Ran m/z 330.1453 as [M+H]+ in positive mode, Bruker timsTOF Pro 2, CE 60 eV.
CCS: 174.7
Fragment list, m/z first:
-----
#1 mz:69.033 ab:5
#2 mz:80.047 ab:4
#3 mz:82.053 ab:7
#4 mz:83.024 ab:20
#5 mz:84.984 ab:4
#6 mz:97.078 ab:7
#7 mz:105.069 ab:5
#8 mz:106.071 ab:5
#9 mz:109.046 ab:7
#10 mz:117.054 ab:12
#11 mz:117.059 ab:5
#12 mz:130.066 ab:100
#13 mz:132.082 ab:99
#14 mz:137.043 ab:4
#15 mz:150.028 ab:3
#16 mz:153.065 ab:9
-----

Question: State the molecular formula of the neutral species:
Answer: C17H19N3O4
Question: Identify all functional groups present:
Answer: carboxylic acid, amide, benzene ring
Question: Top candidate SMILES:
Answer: Cc1noc(CCCC(=O)N2Cc3ccccc3CC2C(=O)O)n1
